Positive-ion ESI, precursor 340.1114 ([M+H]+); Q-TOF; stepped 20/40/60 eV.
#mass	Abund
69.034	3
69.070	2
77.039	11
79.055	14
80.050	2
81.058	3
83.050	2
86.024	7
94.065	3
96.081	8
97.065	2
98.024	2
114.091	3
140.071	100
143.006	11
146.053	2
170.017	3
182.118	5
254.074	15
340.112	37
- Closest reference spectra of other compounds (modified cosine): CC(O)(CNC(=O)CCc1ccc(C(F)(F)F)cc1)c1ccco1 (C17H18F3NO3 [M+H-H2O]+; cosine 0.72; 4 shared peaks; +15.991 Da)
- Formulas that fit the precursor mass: C18H17N3O2S (-0.1 ppm), C17H19ClFNO3 (+1.1 ppm), C13H23FNO4PS (-8.3 ppm), C21H13N3O2 (+9.9 ppm); 72 CHNOPSFCl formulas within 10 ppm
- Formula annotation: C17H19ClFNO3
- Neutral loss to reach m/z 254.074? C4H6O2
- Please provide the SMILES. O=C(C1CCOC1c1ccc(Cl)c(F)c1)N1CC(O)(C2CC2)C1
- What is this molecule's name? 1-[(2R,3R)-2-(4-chloro-3-fluorophenyl)oxolane-3-carbonyl]-3-cyclopropylazetidin-3-ol
